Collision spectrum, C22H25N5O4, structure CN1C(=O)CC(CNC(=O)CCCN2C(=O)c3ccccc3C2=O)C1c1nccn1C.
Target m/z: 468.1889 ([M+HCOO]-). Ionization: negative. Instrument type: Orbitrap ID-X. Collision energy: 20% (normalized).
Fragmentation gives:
         M/Z           RA          ion
     44.9980         1000
     84.0455          204      C4H6NO-
    146.0250          301     C8H4NO2-
